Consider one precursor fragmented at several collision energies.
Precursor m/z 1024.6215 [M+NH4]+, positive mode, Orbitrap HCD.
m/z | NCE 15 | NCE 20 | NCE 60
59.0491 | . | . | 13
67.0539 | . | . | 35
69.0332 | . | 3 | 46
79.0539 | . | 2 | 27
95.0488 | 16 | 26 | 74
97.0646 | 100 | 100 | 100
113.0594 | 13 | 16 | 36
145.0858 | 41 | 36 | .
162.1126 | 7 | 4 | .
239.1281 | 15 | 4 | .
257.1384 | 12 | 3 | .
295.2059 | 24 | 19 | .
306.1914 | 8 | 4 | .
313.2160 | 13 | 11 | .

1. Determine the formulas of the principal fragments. 313.2160 C21H29O2+, 257.1384 C13H21O5+, 239.1281 C13H19O4+, 145.0858 C7H13O3+, 113.0594 C6H9O2+, 97.0646 C6H9O+, 95.0488 C6H7O+, 79.0539 C6H7+
2. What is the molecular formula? C54H86O17
3. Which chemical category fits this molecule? Lipids and lipid-like molecules > Steroids and steroid derivatives > Steroidal glycosides
4. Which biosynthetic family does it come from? Terpenoids > Steroids
5. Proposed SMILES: CC=C(C)C(=O)OC1CC2C(CC=C3CC(OC4CC(OC)C(OC5CC(OC)C(OC6CC(OC)C(OC7CC(OC)C(O)C(C)O7)C(C)O6)C(C)O5)C(C)O4)CCC32C)C2(O)CCC(C(C)=O)C12C
